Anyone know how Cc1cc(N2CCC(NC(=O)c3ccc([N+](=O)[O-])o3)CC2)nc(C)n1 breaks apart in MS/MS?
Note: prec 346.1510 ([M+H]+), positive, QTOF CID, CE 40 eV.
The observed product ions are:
190.1343 100
136.0872 90
346.1516 85
205.1450 41
162.1031 17
150.1027 14
233.1397 12
149.0945 10
Ion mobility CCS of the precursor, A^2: 180.9
